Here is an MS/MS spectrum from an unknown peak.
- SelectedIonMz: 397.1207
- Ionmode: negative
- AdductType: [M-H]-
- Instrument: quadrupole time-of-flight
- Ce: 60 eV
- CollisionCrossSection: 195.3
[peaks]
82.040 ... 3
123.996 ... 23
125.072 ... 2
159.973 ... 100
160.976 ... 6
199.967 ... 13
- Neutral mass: 398.1276
- PRECURSOR_FORMULA: C18H23Cl2N4O2-
- What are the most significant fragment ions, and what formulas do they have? 199.967 C8H4Cl2NO-; 159.973 C6H4Cl2N-; 123.996 C6H3ClN-
- Determine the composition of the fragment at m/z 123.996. C6H3ClN-
- The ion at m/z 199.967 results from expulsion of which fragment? C10H19N3O
- Anyone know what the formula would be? C18H24Cl2N4O2
- Note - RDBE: 8
- What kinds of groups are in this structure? amide; tertiary amine; benzene ring; piperazine; aryl chloride
- Proposed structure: CC(C(=O)NC1CC1)N1CCN(CC(=O)Nc2ccc(Cl)cc2Cl)CC1
- Record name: N-cyclopropyl-2-(4-{[(2,4-dichlorophenyl)carbamoyl]methyl}piperazin-1-yl)propanamide
